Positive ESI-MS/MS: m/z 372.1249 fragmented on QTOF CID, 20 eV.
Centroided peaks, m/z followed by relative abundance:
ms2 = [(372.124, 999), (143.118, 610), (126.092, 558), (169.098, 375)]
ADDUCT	[M+H]+
NEUTRAL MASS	371.1167
FORMULA	C17H23Cl2N3O2
RDBE	7
SMILES	CC(CNC(=O)N1CCCC(CC(N)=O)C1)c1c(Cl)cccc1Cl
